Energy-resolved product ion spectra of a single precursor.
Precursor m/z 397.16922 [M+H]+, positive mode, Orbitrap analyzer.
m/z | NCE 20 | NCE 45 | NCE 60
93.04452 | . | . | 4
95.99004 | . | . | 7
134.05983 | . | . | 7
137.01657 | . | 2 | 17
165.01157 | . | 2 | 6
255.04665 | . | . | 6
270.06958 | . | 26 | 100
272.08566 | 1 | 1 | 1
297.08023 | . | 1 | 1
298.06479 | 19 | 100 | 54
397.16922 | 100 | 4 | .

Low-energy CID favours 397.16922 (C21H25N4O2S+), whereas high-energy CID favours 270.06958 (C14H12N3OS+).
- Proposed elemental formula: C21H24N4O2S
- What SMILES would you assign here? COc1ccc(-c2nc(C)c3c(N)c(C(=O)NC4CCCCC4)sc3n2)cc1
